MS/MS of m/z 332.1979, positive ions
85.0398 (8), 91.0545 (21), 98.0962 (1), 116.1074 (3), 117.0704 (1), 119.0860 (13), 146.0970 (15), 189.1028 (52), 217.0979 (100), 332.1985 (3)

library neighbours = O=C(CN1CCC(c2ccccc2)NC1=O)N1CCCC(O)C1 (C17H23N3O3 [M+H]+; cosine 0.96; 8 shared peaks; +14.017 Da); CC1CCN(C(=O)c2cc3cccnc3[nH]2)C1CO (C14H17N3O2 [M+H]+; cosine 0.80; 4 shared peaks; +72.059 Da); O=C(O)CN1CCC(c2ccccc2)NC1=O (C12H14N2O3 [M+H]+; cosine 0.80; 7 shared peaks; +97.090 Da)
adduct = [M+H]+
candidate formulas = C9H27FN7O3P (+2.8 ppm), C18H25N3O3 (+3.1 ppm), C14H29F3NO2P (+5.5 ppm), C18H28ClF2N (+8.4 ppm); 24 CHNOPSFCl formulas within 10 ppm
formula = C18H25N3O3
fragments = 217.0979 C12H13N2O2+, 189.1028 C11H13N2O+, 146.0970 C10H12N+, 119.0860 C9H11+, 116.1074 C6H14NO+, 91.0545 C7H7+, 85.0398 C3H5N2O+
rdbe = 8
smiles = CC1CCC(O)CN1C(=O)CN1CCC(c2ccccc2)NC1=O
instrument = Bruker timsTOF Pro 2
collision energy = stepped 20/40/60 eV
ccs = 181.5
